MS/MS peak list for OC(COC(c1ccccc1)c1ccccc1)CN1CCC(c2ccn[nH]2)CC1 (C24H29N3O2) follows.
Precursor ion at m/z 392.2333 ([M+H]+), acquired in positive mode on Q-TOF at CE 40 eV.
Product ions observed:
<peaks>
> 152.062|0.07
> 165.070|0.08 <C13H9+>
> 167.086|1.00 <C13H11+>
</peaks>
Ion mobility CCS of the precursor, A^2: 193.8
